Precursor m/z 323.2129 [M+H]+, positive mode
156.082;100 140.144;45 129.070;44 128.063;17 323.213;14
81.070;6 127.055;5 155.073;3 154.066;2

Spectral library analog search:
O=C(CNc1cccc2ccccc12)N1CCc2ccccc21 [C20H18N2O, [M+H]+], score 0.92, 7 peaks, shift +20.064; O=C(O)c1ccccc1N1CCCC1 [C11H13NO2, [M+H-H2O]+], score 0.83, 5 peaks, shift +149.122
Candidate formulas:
C21H26N2O (+3.4 ppm), C16H32FO3P (-5.2 ppm), C13H30N4O3S (+5.5 ppm); 15 CHNOPSFCl formulas within 10 ppm
So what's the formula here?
C21H26N2O
Structure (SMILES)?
c1ccc2ccccc2c1NCC(=O)N1CCCC2CCCCC21
Instrument:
Bruker timsTOF Pro 2
CE:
stepped 20/40/60 eV
Collision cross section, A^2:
183.9
